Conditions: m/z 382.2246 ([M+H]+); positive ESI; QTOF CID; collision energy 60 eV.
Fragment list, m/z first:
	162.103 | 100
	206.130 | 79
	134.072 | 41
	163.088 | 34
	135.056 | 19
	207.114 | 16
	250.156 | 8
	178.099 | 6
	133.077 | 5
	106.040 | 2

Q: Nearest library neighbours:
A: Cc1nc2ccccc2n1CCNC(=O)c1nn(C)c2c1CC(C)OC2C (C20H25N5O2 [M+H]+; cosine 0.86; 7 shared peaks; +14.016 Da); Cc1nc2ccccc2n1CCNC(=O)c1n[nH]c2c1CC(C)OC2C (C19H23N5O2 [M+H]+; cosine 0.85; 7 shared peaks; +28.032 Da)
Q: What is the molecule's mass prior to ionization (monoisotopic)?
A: 381.2165
Q: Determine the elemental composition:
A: C21H27N5O2
Q: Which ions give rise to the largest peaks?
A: 206.130 C11H16N3O+; 163.088 C9H11N2O+; 162.103 C9H12N3+; 135.056 C7H7N2O+; 134.072 C7H8N3+
Q: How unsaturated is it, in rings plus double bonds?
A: 11
Q: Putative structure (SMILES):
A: CCn1nc(C(=O)NCCn2c(C)nc3ccccc32)c2c1C(C)OC(C)C2
